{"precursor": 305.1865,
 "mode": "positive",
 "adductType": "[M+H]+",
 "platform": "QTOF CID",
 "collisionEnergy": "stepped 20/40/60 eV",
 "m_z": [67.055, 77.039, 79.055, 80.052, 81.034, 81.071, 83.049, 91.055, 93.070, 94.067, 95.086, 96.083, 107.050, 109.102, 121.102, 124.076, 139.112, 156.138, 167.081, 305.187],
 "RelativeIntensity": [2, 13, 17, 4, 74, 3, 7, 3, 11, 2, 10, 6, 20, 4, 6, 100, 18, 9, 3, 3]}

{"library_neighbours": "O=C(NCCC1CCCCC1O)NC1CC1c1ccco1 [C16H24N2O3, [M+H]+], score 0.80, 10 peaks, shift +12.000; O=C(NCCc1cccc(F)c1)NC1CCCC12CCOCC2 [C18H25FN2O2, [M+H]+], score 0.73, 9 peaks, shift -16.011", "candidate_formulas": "C17H24N2O3 (+1.7 ppm), C15H26F2N2S (+2.5 ppm), C11H25N6O2P (+5.1 ppm), C15H21FN6 (-6.4 ppm), C10H21FN8O2 (+6.8 ppm); 15 CHNOPSFCl formulas within 10 ppm", "formula": "C17H24N2O3", "fragments": "139.112 C9H15O+, 124.076 C7H10NO+, 107.050 C7H7O+, 95.086 C7H11+, 93.070 C7H9+, 81.034 C5H5O+, 79.055 C6H7+, 77.039 C6H5+", "smiles": "C1COCC2(CCCC2)C1NC(=O)NC1CC1c1ccco1"}
